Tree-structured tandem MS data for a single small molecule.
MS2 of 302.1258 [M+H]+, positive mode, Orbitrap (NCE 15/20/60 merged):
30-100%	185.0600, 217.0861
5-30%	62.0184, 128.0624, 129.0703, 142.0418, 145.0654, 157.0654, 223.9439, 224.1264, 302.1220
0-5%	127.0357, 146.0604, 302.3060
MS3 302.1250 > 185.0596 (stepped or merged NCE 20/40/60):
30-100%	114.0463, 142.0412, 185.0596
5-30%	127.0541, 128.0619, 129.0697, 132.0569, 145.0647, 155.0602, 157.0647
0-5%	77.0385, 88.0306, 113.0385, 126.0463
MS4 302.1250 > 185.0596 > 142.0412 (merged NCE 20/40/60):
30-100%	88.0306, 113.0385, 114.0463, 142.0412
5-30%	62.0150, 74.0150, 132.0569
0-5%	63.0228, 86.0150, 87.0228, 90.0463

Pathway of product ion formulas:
C14H16N5O3+ -(C2H7N5O)-> C12H9O2+ -(C2H3O)-> C10H6O+
{"formula": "C14H15N5O3", "smiles": "COC(=O)C1=C(C)Nc2nnnn2C1c1cccc(OC)c1"}
